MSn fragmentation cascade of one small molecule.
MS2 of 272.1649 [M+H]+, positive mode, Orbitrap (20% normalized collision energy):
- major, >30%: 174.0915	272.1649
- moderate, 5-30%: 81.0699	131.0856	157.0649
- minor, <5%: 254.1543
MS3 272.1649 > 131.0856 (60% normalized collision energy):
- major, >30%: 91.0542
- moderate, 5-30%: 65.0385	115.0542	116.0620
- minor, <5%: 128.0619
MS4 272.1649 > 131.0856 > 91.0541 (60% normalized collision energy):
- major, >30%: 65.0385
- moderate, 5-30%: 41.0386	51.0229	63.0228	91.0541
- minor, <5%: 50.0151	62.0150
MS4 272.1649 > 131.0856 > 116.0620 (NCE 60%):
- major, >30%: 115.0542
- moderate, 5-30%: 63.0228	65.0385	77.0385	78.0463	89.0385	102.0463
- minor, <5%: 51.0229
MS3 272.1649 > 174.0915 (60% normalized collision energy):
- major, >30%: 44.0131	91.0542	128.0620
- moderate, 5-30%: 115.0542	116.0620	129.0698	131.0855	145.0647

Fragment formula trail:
C17H22NO2+ -(C7H11NO2)-> C10H11+ -(C3H4)-> C7H7+
C17H22NO2+ -(C7H11NO2)-> C10H11+ -(CH3)-> C9H8+
C17H22NO2+ -(C6H10O)-> C11H12NO+
Formula: C17H21NO2
Name: N-[(1r,4r)-4-hydroxycyclohexyl]-7,8-dihydronaphthalene-2-carboxamide
Smiles: O=C(NC1CCC(O)CC1)c1ccc2c(c1)CCC=C2
